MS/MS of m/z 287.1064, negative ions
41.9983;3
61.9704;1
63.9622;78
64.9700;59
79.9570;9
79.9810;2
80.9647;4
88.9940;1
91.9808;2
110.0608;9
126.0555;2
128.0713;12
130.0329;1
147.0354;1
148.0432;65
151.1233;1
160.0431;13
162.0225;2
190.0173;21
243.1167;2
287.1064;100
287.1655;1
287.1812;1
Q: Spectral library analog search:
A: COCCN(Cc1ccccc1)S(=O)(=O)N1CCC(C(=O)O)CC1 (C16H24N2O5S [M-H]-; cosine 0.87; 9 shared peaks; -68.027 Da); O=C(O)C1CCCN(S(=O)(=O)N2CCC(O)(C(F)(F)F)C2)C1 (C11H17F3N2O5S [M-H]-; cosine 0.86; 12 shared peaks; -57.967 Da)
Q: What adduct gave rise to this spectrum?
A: [M-H]-
Q: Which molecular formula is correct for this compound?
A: C12H20N2O4S
Q: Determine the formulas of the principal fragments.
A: 148.0432 C5H10NO2S-, 64.9700 HO2S-, 63.9622 O2S-
Q: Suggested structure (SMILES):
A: C=CCN(CC=C)S(=O)(=O)N1CCC(C(=O)O)CC1
Q: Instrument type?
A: Orbitrap ID-X
Q: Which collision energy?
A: stepped or merged NCE 20/30/60
